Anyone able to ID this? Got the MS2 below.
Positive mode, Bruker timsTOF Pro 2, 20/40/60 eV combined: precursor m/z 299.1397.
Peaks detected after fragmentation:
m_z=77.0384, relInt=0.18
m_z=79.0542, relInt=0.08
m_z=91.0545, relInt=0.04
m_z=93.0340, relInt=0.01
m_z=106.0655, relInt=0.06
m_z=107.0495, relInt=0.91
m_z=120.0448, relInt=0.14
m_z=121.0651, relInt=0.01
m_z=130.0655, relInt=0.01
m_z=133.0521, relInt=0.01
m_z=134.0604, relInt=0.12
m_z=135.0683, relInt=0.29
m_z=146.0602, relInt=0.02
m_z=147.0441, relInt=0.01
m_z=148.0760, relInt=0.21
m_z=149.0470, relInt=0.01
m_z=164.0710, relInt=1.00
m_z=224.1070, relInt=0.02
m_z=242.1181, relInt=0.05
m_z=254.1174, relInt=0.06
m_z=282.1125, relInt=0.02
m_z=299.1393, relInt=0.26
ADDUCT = [M+H]+
NEUTRAL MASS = 298.1317
DIAGNOSTIC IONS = 91.0545 = benzyl/tropylium, 77.0384 = phenyl
FORMULA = C17H18N2O3
NAME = 2-{3-[(3,4-dihydro-2H-1,4-benzoxazin-4-yl)methyl]phenoxy}acetamide
SMILES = NC(=O)COc1cccc(CN2CCOc3ccccc32)c1
